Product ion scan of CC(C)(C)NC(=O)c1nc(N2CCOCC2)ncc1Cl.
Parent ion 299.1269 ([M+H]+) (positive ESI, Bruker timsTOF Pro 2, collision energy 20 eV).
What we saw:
"MZ","I(rel) %","annotation"
"198.043","8.8","C8H9ClN3O+"
"226.039","3.0","C9H9ClN3O2+"
"243.065","100.0","C9H12ClN4O2+"
"299.128","17.4","C13H20ClN4O2+"
